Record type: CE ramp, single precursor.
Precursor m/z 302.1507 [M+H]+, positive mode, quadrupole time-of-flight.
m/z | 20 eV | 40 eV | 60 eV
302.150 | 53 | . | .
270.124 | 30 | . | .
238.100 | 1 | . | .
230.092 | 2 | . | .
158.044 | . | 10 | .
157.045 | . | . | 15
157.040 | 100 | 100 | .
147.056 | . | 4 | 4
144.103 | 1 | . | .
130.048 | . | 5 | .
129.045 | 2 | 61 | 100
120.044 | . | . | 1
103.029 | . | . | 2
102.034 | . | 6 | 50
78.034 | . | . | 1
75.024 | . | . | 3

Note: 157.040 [C9H5N2O+] is the top peak at low CE, replaced by 129.045 [C8H5N2+] once the energy is high.
Composition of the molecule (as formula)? C16H19N3O3. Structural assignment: c1ccc(C(=O)N2CC(OC)CC2COC)c2nccnc12.
